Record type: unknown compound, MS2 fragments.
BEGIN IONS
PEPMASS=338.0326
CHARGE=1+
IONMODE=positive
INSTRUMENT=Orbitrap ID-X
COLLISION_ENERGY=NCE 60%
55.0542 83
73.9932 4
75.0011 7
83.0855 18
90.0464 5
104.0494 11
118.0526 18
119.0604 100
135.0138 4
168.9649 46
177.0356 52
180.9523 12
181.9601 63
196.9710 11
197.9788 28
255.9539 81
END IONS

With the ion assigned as [M+H]+, the free molecule has mass 338.0326 - 1.0073 = 337.0253.
Allowing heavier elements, C14H16BrN3S fits at +1.5 ppm (RDBE 8).
Main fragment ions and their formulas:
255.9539 C8H7BrN3S+, loss of C6H10
177.0356 C8H7N3S+, loss of C6H10Br
83.0855 C6H11+, loss of C8H6BrN3S
55.0542 C4H7+, loss of C10H10BrN3S
Here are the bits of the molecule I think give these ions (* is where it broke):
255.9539 *n1c(-c2ccccc2Br)n[nH]c1=S
177.0356 *c1ccccc1-c1n[nH]c(=S)n1*
83.0855 *C1CCCCC1
The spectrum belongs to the C14H16BrN3S compound S=c1[nH]nc(-c2ccccc2Br)n1C1CCCCC1.
